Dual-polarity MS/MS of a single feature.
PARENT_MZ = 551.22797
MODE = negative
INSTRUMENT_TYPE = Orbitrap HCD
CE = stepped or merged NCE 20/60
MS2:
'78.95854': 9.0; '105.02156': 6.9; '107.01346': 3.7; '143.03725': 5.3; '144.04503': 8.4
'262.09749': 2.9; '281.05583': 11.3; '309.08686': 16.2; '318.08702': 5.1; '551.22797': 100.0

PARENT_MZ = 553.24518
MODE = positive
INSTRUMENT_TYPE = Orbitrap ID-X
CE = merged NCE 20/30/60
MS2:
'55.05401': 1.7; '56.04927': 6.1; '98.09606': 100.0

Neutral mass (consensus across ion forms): 552.2352 from 551.22797 as [M-H]-, 552.2379 from 553.24518 as [M+H]+
{"formula": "C32H32N4O5", "fragments": "from the [M+H]+ precursor, 98.09606 C6H12N+; 56.04927 C3H6N+", "smiles": "Cc1ccc(NC(=O)c2ccc3c(c2)OCCO3)cc1NC(=O)c1ccc2nc(OCCN3CCCC3)ccc2c1"}
